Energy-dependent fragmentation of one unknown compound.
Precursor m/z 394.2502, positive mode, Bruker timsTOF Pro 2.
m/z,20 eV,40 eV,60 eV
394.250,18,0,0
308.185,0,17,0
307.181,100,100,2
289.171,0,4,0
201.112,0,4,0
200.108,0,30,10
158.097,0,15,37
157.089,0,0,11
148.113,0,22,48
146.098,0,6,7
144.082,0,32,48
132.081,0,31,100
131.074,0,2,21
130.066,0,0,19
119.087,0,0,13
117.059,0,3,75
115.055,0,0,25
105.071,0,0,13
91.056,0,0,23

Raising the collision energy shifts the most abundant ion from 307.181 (C20H23N2O+) to 132.081 (C9H10N+).
{"adduct": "[M+H]+", "fragments": "307.181 C20H23N2O+; 200.108 C13H14NO+; 158.097 C11H12N+; 157.089 C11H11N+; 148.113 C10H14N+; 144.082 C10H10N+; 132.081 C9H10N+; 131.074 C9H9N+", "formula": "C24H31N3O2", "smiles": "Cc1cc(C)c(N2CCC(Nc3ccccc3CN3CCOCC3)C2=O)c(C)c1"}
